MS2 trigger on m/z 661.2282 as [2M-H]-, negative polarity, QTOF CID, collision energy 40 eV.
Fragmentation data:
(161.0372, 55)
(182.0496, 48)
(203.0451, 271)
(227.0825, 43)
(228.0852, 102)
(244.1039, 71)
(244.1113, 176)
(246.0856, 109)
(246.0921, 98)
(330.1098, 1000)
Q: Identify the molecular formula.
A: C16H17N3O5
Q: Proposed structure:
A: C1C(CC(=O)O)OCCN1C(=O)c1cccc(-c2noc(C)n2)c1
Q: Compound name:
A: 2-{4-[3-(5-methyl-1,2,4-oxadiazol-3-yl)benzoyl]morpholin-2-yl}acetic acid
